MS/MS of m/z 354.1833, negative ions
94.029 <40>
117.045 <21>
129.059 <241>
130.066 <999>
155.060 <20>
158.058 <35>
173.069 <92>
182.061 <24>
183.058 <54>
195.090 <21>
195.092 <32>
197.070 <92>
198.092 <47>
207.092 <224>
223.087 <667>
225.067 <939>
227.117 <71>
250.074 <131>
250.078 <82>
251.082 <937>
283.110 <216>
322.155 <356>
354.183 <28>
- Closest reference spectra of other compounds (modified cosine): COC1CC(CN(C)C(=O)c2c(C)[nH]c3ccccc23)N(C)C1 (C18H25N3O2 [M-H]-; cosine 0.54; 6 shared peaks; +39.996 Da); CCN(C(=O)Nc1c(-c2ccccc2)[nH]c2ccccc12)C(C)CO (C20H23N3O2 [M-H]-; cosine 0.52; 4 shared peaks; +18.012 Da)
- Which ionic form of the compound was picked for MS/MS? [M-H]-
- Which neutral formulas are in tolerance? C10H26FN9O2S (-2.4 ppm), C20H25N3O3 (+2.8 ppm), C15H26ClN7O (+5.2 ppm); 43 CHNOPSFCl formulas within 10 ppm
- Best-fit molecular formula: C20H25N3O3
- Can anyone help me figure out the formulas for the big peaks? 322.155 C19H20N3O2-; 283.110 C16H15N2O3-; 251.082 C15H11N2O2-; 225.067 C13H9N2O2-; 223.087 C14H11N2O-; 207.092 C14H11N2-; 130.066 C9H8N-; 129.059 C9H7N-
- Annotated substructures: amide; methoxy; benzene ring; indole; pyrrolidine
- Resolved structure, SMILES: COC1CC(C(=O)N2CCCC2)N(C(=O)c2cc3ccc(C)cc3[nH]2)C1
- Instrument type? Bruker timsTOF Pro 2
- Which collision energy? 40 eV
- CCS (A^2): 189.9
